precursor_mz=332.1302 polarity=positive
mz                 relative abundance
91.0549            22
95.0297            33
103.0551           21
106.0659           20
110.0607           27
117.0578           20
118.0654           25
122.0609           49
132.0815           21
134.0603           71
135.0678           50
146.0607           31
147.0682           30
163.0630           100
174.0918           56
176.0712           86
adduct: [M+H]+
formula: C18H18FNO4
precursor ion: C18H19FNO4+
smiles: c12ccc(OCC(O)COc3ccc(F)cc3)cc1NC(=O)CC2
instrument: Bruker timsTOF Pro 2
collision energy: 60 eV
ccs: 170.2
